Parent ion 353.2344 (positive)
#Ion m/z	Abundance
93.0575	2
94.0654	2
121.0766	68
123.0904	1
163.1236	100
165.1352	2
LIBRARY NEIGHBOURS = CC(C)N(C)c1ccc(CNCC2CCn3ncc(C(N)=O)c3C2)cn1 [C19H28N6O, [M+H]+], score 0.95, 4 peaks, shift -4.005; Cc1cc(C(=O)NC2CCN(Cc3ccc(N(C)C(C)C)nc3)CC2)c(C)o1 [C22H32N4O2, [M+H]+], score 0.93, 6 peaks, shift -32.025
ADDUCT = [M+H]+
FORMULA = C21H28N4O
FRAGMENTS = 163.1236 C10H15N2+, 121.0766 C7H9N2+
GROUPS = lactam, tertiary amine, benzene ring, pyridine
SMILES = CC(C)N(C)c1ccc(CN2CCNC(=O)CC2c2ccccc2)cn1
INSTRUMENT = Bruker timsTOF Pro 2
COLLISION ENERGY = 40 eV
CCS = 190.4
